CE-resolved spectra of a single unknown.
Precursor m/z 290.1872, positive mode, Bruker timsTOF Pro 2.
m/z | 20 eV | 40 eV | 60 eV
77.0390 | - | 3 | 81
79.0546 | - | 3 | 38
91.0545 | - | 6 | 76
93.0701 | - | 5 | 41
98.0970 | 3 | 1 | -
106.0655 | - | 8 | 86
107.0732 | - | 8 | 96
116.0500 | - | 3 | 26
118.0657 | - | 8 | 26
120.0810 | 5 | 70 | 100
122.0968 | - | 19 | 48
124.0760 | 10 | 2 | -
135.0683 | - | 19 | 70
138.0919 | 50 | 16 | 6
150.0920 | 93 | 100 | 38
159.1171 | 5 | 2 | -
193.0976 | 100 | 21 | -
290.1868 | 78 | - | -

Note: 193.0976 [C10H13N2O2+] is the top peak at low CE, replaced by 120.0810 [C8H10N+] once the energy is high.
adduct: [M+H]+
formula: C16H23N3O2
smiles: C=CCN(CC=C)C(=O)NCc1c(C)cc(C)nc1OC
